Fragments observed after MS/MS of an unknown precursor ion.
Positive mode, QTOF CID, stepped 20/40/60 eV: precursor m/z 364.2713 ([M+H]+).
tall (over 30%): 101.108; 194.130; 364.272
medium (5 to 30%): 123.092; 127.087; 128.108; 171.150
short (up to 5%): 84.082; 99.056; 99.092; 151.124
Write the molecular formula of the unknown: C19H33N5O2. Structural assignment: Cc1nn(C)c(C)c1CCCNC(=O)N1CCCN(C(=O)C(C)C)CC1.
